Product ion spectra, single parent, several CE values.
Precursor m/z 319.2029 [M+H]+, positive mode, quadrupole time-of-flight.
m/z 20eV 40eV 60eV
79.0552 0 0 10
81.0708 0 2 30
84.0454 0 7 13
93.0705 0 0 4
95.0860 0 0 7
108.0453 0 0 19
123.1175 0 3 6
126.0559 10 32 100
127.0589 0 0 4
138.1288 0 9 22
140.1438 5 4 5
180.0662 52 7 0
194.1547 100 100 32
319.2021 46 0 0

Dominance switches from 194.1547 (C12H20NO+) to 126.0559 (C6H8NO2+) across the collision energy range.
{"formula": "C18H26N2O3", "smiles": "Cc1cc(O)cc(=O)n1CCC(=O)N1CC(C)(C)C2CCCC21"}
